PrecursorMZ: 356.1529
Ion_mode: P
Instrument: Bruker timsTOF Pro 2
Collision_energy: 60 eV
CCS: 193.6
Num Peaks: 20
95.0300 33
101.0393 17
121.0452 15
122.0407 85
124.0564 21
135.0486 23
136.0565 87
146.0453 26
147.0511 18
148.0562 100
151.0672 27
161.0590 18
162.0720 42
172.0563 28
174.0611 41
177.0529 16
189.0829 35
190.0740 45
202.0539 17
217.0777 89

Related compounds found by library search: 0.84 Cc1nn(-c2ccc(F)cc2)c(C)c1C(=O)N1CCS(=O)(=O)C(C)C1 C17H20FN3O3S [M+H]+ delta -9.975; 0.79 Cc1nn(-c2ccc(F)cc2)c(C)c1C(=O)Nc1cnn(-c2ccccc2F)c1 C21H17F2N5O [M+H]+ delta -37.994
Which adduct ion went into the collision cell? [M+H]+
Neutral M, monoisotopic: 355.1445
Chemical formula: C18H18FN5O2
Does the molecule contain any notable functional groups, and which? amide; benzene ring; pyrazole; aryl fluoride
Propose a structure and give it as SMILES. Cc1nn(-c2ccc(F)cc2)c(C)c1C(=O)NCc1nc(C2CC2)no1
